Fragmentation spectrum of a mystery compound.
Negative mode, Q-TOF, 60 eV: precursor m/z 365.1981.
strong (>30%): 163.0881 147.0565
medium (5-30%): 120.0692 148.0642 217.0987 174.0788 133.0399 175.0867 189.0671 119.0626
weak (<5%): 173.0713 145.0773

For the [M-H]- case the neutral comes to 365.1981 + 1.0073 = 366.2054 Da.
Considering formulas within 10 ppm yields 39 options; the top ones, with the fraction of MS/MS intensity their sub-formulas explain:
C21H26N4O2 -0.5 ppm, 100%
C16H27ClN8 +1.8 ppm, 100%
C14H26N10S -2.4 ppm, 100%
C18H27FN4O3 -3.7 ppm, 100%
C14H23FN10O +3.7 ppm, 100%
Fragment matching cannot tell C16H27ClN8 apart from C21H26N4O2; the correct formula is C21H26N4O2 (-0.5 ppm, RDBE 11).
Identify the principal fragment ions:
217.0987 C12H13N2O2-, loss of C9H12N2
163.0881 C9H11N2O-, loss of C12H14N2O
148.0642 C8H8N2O-, loss of C13H17N2O
147.0565 C8H7N2O-, loss of C13H18N2O
120.0692 C7H8N2-, loss of C14H17N2O2
For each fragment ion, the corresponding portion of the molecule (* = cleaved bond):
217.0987 *CC(*)C(=O)Nc1ccc(NC(C)=O)c(C)c1
163.0881 *Nc1ccc(NC(C)=O)c(C)c1
120.0692 *Nc1ccc(N*)c(C)c1
Confirmed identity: 4-amino-1-benzyl-N-(4-acetamido-3-methylphenyl)pyrrolidine-3-carboxamide, C21H26N4O2, CC(=O)Nc1ccc(NC(=O)C2CN(Cc3ccccc3)CC2N)cc1C
